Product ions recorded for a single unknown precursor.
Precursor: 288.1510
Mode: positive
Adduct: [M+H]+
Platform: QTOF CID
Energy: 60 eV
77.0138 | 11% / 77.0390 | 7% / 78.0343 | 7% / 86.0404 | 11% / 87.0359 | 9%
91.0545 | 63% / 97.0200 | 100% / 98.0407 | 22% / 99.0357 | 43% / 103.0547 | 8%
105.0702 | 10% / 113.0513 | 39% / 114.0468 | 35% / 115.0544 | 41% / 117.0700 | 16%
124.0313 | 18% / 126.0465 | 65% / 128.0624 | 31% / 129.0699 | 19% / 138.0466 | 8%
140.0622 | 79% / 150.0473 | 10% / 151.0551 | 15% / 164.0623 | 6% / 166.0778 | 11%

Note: [M+H]+ assumed; M = 288.1510 - 1.0073 = 287.1437 Da.
Within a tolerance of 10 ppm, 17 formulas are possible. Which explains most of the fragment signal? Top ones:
C16H18FN3O +1.2 ppm, 100%
C13H19F2N3O2 -2.8 ppm, 88%
C14H23FNO2P -4.6 ppm, 87%
C19H17N3 +5.1 ppm, 67%
C9H15F2N9 +6.5 ppm, 96%
Preferred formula C16H18FN3O -- +1.2 ppm, RDBE 9, strongest fragment support.
Which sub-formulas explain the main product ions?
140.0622 C6H7FN3+, loss of C10H12O
129.0699 C10H9+, loss of C6H10FN3O
128.0624 C5H7FN3+, loss of C11H12O
126.0465 C5H5FN3+, loss of C11H14O
115.0544 C9H7+, loss of C7H12FN3O
114.0468 C4H5FN3+, loss of C12H14O
99.0357 C4H4FN2+, loss of C12H15NO
97.0200 C4H2FN2+, loss of C12H17NO
91.0545 C7H7+, loss of C9H12FN3O; benzyl/tropylium
Formula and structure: C16H18FN3O; OCC1CN(c2ncc(F)cn2)CCC1c1ccccc1
